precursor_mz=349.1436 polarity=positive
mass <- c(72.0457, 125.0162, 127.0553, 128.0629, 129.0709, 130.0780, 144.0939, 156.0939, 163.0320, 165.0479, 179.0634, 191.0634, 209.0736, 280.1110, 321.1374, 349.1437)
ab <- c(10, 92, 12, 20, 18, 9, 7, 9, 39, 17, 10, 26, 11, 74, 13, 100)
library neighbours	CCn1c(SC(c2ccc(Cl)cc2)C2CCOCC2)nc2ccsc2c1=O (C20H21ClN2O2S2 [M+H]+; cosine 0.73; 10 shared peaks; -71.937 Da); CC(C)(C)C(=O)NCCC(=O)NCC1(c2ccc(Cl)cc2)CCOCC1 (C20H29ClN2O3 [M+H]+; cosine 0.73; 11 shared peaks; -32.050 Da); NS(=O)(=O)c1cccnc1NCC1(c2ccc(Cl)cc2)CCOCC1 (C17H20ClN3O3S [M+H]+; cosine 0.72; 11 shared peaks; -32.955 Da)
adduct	[M+H]+
formula	C17H21ClN4O2
fragments	280.1110 C15H19ClNO2+, 191.0634 C12H12Cl+, 165.0479 C10H10Cl+, 163.0320 C10H8Cl+, 129.0709 C10H9+, 128.0629 C10H8+, 127.0553 C10H7+, 125.0162 C7H6Cl+
diagnostic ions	125.0162 = chlorobenzyl
name	N-{[4-(3-chlorophenyl)oxan-4-yl]methyl}-3-(1H-1,2,3-triazol-1-yl)propanamide
smiles	O=C(CCn1ccnn1)NCC1(c2cccc(Cl)c2)CCOCC1
instrument	Bruker timsTOF Pro 2
collision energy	stepped 20/40/60 eV
ccs	179.0
